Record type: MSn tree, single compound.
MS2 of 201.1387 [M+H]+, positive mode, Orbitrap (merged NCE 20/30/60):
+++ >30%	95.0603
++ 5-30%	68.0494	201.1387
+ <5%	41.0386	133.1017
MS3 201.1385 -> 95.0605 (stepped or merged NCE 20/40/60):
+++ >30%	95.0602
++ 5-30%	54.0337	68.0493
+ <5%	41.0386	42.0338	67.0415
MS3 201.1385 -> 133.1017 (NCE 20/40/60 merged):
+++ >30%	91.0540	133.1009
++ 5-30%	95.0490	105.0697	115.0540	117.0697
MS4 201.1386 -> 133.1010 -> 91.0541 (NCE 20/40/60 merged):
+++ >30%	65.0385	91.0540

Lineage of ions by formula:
C13H17N2+ -(C8H10)-> C5H7N2+
C13H17N2+ -(C3H4N2)-> C10H13+ -(C3H6)-> C7H7+
FORMULA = C13H16N2
SMILES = Cc1cccc(C(C)c2cnc[nH]2)c1C
